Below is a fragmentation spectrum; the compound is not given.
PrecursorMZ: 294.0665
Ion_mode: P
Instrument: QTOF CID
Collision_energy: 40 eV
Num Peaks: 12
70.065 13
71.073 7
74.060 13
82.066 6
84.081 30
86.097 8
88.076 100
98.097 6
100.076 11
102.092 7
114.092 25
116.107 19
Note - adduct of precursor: [M+H]+
Single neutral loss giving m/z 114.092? C6H6Cl2O2
Formula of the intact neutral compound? C12H17Cl2NO3
Connectivity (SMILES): CN(CCO)CC(O)COc1c(Cl)cccc1Cl
